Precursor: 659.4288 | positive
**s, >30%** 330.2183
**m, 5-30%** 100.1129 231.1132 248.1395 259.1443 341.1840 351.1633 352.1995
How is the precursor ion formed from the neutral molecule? [2M+H]+. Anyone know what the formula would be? C19H27N3O2. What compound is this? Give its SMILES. O=C(NCc1cccc(C(=O)N2CCCC2)c1)NC1CCCCC1. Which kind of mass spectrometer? Bruker timsTOF Pro 2. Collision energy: 40 eV. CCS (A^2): 258.9.
